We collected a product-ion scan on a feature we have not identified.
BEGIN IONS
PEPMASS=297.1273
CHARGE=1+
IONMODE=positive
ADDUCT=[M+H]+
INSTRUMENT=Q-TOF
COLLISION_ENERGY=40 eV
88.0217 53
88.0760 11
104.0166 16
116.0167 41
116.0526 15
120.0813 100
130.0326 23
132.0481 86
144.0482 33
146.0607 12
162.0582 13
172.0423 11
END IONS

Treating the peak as [M+H]+ leaves a neutral of 297.1273 - 1.0073 = 296.1200 Da.
The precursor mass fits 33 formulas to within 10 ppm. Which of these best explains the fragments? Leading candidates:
C14H20N2O3S +1.9 ppm, 100%
C11H21FN2O4S -2.0 ppm, 73%
C8H21N6O2PS +5.4 ppm, 100%
C12H17FN6S -6.5 ppm, 92%
Rather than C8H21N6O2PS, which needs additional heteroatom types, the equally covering C14H20N2O3S is selected (+1.9 ppm, RDBE 6).
Subformula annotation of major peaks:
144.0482 C6H10NOS+, loss of C8H11NO2
132.0481 C5H10NOS+, loss of C9H11NO2
130.0326 C5H8NOS+, loss of C9H13NO2
120.0813 C8H10N+, loss of C6H11NO3S
116.0167 C4H6NOS+, loss of C10H15NO2
104.0166 C3H6NOS+, loss of C11H15NO2
88.0217 C3H6NS+, loss of C11H15NO3
The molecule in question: N-(3-hydroxypropyl)-2-({[(4-methylphenyl)carbamoyl]methyl}sulfanyl)acetamide (C14H20N2O3S), SMILES Cc1ccc(NC(=O)CSCC(=O)NCCCO)cc1.
